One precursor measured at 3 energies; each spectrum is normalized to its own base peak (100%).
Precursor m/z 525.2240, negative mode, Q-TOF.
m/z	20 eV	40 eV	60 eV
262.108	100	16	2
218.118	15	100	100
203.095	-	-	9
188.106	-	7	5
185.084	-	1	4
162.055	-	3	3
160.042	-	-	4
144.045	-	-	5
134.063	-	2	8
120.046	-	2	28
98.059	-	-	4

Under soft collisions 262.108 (C14H16NO4-) leads; under hard collisions 218.118 (C13H16NO2-) leads.
Which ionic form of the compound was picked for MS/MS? [2M-H]-. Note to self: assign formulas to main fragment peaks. 262.108 C14H16NO4-, 218.118 C13H16NO2-, 120.046 C7H6NO-. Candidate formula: C14H17NO4. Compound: 2-methoxy-4-{[(2-methylcyclopropyl)formamido]methyl}benzoic acid. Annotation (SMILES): COc1cc(CNC(=O)C2CC2C)ccc1C(=O)O.
